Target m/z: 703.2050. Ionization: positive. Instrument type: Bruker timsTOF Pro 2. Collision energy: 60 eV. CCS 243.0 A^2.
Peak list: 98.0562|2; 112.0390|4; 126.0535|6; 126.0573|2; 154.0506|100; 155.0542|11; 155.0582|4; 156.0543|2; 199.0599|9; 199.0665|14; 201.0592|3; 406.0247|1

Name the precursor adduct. [2M+H]+. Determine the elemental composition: C16H18ClN3O4. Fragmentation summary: 154.0506 C7H8NO3+, 112.0390 C5H6NO2+. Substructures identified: amide; imide; benzene ring; aryl chloride. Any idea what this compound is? N-(2-chloro-5-propanamidophenyl)-3-(2,5-dioxopyrrolidin-1-yl)propanamide. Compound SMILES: CCC(=O)Nc1ccc(Cl)c(NC(=O)CCN2C(=O)CCC2=O)c1.
